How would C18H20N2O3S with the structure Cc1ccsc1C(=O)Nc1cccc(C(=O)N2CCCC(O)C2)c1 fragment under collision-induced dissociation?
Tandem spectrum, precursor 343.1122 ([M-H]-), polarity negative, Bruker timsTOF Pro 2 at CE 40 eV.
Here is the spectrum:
S (>30%) at m/z 97.0118 [C5H5S-], 175.0515 [C9H7N2O2-].
M (5-30%) at m/z 70.9958, 96.0033 [C5H4S-], 118.0301 [C7H4NO-], 146.0249 [C8H4NO2-], 199.0515 [C11H7N2O2-], 199.0882 [C12H11N2O-], 201.1031 [C12H13N2O-], 215.0825 [C12H11N2O2-], 227.0826 [C13H11N2O2-], 245.0935 [C13H13N2O3-].
W (<5%) at m/z 126.0560 [C6H8NO2-], 147.0566 [C8H7N2O-], 217.0976 [C12H13N2O2-], 343.1132 [C18H19N2O3S-].
Ion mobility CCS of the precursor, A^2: 181.6
